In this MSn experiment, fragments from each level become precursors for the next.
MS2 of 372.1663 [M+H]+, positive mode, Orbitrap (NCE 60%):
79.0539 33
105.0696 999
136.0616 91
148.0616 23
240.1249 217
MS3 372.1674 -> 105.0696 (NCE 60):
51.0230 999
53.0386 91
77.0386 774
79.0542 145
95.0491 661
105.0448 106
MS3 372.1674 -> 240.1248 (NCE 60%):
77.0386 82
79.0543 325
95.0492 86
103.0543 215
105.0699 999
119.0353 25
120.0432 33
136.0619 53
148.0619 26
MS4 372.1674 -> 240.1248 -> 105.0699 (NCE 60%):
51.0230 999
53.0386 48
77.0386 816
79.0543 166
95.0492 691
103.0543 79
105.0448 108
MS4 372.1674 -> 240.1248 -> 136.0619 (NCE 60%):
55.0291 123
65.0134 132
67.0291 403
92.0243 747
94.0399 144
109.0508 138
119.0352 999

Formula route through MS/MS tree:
C18H22N5O4+ -(C10H13N5O4)-> C8H9+
C18H22N5O4+ -(C5H8O4)-> C13H14N5+ -(C5H5N5)-> C8H9+
C18H22N5O4+ -(C5H8O4)-> C13H14N5+ -(C8H8)-> C5H6N5+
Question: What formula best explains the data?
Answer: C18H21N5O4
Question: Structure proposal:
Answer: OCC1OC(n2cnc3c(NCCc4ccccc4)ncnc32)C(O)C1O
